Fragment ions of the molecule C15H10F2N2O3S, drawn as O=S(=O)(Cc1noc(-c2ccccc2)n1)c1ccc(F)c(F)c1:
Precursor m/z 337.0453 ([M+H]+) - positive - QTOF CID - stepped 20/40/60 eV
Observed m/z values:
strong (>30%): 77.039 [C6H5+] 105.034 337.046 [C15H11F2N2O3S+]
medium (5-30%): 129.058 159.056 [C9H7N2O+] 160.064 160.987 [C6H3F2OS+]
weak (<5%): 132.992
CCS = 170.7
